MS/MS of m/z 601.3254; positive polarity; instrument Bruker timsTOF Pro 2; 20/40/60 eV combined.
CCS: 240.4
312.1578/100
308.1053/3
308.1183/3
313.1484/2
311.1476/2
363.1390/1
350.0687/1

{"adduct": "[2M+Na]+", "neutral_mass": "289.1678", "formula": "C17H23NO3"}
